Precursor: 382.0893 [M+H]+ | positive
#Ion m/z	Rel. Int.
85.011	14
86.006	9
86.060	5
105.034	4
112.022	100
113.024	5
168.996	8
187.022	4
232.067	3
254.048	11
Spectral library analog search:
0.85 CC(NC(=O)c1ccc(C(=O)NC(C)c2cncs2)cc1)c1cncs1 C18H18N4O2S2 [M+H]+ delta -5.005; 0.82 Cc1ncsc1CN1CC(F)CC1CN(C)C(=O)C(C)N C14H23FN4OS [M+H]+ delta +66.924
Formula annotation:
C16H19N3O4S2
Any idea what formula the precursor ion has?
C16H20N3O4S2+
Formula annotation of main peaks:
254.048 C11H12NO4S+; 168.996 C7H5O3S+; 112.022 C5H6NS+; 86.060 C4H8NO+; 86.006 C3H4NS+
Are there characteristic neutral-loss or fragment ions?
105.034 = benzoyl
double_bond_equivalents:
9
Please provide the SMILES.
CC(NC(=O)c1cccc(S(=O)(=O)N2CCOCC2)c1)c1cncs1
Which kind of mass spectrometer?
Bruker timsTOF Pro 2
Energy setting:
40 eV
CCS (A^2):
199.2
